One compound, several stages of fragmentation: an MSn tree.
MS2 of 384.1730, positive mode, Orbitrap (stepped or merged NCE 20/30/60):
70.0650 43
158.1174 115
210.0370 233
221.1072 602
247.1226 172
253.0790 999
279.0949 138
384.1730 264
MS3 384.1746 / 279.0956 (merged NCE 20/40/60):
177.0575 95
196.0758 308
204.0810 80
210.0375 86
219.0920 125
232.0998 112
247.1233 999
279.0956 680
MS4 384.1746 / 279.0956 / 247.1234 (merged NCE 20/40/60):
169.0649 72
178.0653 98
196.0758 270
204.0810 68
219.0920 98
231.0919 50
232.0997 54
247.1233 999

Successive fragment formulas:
C21H26N3O2S+, minus C4H11NO2 gives C17H15N2S+, minus S gives C17H15N2+
1. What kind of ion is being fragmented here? [M+H]+
2. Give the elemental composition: C21H25N3O2S
3. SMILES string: C1CN(CCOCCO)CCN1C1=Nc2ccccc2Sc2ccccc21
4. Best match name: quetiapine
